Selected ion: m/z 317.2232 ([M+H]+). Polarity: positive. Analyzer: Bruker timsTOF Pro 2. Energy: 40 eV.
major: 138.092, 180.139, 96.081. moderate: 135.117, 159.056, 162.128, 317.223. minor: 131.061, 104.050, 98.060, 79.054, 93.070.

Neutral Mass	316.2151
Precursor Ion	C19H29N2O2+
Fragments	180.139 C11H18NO+; 138.092 C8H12NO+; 96.081 C6H10N+
Formula	C19H28N2O2
Rdbe	7
Smiles	Cc1noc(C)c1C(C)(C)NC(=O)C1C2CC3CC(C2)CC1C3
Name	N-[2-(3,5-dimethyl-1,2-oxazol-4-yl)propan-2-yl]adamantane-2-carboxamide
